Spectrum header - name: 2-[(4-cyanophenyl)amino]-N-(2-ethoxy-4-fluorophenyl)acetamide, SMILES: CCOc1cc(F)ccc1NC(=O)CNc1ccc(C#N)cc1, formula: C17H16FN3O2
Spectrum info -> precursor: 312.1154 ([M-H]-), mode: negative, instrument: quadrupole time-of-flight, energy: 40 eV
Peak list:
{"mass_to_charge": [102.035, 117.046, 125.029, 126.036, 131.061, 135.036, 136.021, 152.015, 157.041], "RelativeIntensity": [207, 25, 551, 1000, 21, 27, 99, 631, 120], "ann": ["C7H4N-", "C7H5N2-", "C6H4FNO-", "C6H5FNO-", "C8H7N2-", "C7H4FN2-", "C7H3FNO-", "C7H3FNO2-", "C9H5N2O-"]}
Collision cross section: 175.6
